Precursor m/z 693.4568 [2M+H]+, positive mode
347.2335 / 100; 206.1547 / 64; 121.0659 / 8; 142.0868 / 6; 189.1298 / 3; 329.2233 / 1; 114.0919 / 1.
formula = C20H30N2O3
smiles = COc1ccc(C2CCCCCN2C(=O)CNC(=O)C(C)(C)C)cc1
name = N-{2-[2-(4-methoxyphenyl)azepan-1-yl]-2-oxoethyl}-2,2-dimethylpropanamide
instrument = Bruker timsTOF Pro 2
collision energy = 20/40/60 eV combined
ccs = 258.0
